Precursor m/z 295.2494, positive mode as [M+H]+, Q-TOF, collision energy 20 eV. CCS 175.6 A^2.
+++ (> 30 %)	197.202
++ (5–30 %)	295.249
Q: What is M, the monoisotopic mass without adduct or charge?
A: 294.2420
Q: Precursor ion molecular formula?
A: C16H31N4O+
Q: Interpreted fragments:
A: 197.202 C12H25N2+
Q: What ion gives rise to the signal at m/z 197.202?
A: C12H25N2+
Q: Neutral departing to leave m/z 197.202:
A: C4H6N2O
Q: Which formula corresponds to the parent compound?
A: C16H30N4O
Q: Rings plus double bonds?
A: 4
Q: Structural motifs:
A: tertiary amine, piperazine
Q: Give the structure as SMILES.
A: CCc1nnc(C(C)N2CCN(CCC(C)(C)C)CC2)o1
